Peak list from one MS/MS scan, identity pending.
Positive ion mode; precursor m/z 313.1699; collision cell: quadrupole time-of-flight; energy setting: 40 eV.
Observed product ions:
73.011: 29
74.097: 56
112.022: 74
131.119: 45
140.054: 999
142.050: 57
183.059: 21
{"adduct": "[M+H]+", "formula": "C14H24N4O2S", "smiles": "CCC(NC(=O)NCC(=O)NCC(C)C)c1nc(C)cs1"}
